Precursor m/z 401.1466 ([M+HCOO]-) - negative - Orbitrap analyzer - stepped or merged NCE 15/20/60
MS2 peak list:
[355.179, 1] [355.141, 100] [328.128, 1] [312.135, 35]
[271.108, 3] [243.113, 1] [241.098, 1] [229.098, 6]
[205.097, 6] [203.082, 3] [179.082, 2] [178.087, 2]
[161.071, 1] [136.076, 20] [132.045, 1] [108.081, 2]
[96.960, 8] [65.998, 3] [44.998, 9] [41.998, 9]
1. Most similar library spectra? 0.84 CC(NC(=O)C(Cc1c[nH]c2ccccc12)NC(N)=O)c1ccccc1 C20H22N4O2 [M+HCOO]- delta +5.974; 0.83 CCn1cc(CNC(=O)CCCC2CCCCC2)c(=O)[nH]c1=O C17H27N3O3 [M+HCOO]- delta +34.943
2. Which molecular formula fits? C18H20N4O4
3. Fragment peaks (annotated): 355.141 C18H19N4O4-; 312.135 C17H18N3O3-; 229.098 C13H13N2O2-; 205.097 C11H13N2O2-; 203.082 C11H11N2O2-; 41.998 CNO-
4. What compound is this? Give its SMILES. CC(C)c1cc(C(=O)N2CC3CC2C3c2ocnc2C(N)=O)cc(=O)[nH]1
